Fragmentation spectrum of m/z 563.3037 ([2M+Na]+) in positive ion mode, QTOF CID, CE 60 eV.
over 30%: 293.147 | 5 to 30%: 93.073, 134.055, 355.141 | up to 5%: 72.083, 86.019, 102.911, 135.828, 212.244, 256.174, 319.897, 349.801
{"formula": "C13H22N2O4", "smiles": "CCOC(=O)CCN(C)C(=O)C1CCCCC(=O)N1", "name": "ethyl 3-[N-methyl-1-(7-oxoazepan-2-yl)formamido]propanoate"}
